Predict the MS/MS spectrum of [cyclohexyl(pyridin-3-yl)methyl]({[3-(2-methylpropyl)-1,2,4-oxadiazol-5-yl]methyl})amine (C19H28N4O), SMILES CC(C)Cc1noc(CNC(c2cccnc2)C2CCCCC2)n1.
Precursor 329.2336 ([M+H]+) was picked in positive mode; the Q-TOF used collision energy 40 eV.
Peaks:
81.070 6 C6H9+
92.050 22 C6H6N+
93.057 12 C6H7N+
94.065 12 C6H8N+
106.065 24 C7H8N+
118.066 8 C8H8N+
120.080 3 C8H10N+
132.082 5 C9H10N+
145.089 3 C10H11N+
146.097 3 C10H12N+
174.129 100 C12H16N+
176.141 3
